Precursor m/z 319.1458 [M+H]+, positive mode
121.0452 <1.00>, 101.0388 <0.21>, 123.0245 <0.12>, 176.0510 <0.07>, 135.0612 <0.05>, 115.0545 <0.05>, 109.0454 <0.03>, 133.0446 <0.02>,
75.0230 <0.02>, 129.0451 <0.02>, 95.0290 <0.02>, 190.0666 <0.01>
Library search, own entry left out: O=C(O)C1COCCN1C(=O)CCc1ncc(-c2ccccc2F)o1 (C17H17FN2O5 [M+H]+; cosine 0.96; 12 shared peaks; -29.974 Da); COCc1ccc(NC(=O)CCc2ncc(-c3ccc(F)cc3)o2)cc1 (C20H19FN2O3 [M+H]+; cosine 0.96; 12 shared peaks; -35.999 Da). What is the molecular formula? C17H19FN2O3. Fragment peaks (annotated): 176.0510 C10H7FNO+, 109.0454 C7H6F+. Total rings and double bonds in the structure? 9. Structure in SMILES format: O=C(CCc1ncc(-c2ccccc2F)o1)NCC1CCOC1. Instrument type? Bruker timsTOF Pro 2. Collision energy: 60 eV. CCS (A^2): 177.1.
